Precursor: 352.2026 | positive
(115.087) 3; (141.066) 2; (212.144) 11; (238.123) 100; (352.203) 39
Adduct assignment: [M+H]+
Which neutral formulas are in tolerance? C21H25N3O2 (+1.8 ppm), C15H27F2N3O4 (-4.7 ppm), C18H29N3O2S (-7.8 ppm); 33 CHNOPSFCl formulas within 10 ppm
Identify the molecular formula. C21H25N3O2
For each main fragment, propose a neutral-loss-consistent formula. 238.123 C16H16NO+, 212.144 C15H18N+, 115.087 C5H11N2O+
Resolved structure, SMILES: CN1CCC(NC(=O)N2CCCC2Cc2ccc3ccccc3c2)C1=O
What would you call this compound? N-(1-methyl-2-oxopyrrolidin-3-yl)-2-[(naphthalen-2-yl)methyl]pyrrolidine-1-carboxamide
MS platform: Bruker timsTOF Pro 2
CE: 20 eV
CCS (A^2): 176.2
